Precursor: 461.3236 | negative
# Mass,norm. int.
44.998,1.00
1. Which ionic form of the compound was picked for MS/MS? [M+HCOO]-
2. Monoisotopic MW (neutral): 416.3264
3. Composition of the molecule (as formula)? C23H40N6O
4. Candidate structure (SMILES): CCCNc1cc(N2CCCC(CCC(=O)NCCN3CCCCCC3)C2)ncn1
5. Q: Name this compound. N-[2-(AZEPAN-1-YL)ETHYL]-3-{1-[6-(PROPYLAMINO)PYRIMIDIN-4-YL]PIPERIDIN-3-YL}PROPANAMIDE
6. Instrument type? Orbitrap ID-X
7. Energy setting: NCE 60
